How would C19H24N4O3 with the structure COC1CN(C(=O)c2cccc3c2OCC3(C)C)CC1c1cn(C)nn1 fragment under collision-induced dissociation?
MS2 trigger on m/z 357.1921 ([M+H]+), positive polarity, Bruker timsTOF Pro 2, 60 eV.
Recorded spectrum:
# ProductMz;I(rel);label
77.038;7;C6H5+
91.054;12;C7H7+
105.034;21;C7H5O+
117.070;3;C9H9+
119.086;3;C9H11+
131.049;2;C9H7O+
132.057;5;C7H6N3+
133.029;100;C8H5O2+
147.044;8;C9H7O2+
175.076;36;C11H11O2+
